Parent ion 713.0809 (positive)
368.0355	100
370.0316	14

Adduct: [2M+Na]+
Formula: C12H15N3O5S2
Instrument: Bruker timsTOF Pro 2
Collision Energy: 40 eV
Ccs: 237.1
